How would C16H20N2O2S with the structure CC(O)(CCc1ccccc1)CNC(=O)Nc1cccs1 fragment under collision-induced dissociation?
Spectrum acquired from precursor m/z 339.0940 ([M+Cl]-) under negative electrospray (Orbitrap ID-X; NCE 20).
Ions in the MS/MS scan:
strong (>30%): 204.1019 303.1161
medium (5-30%): 339.0935 41.9980
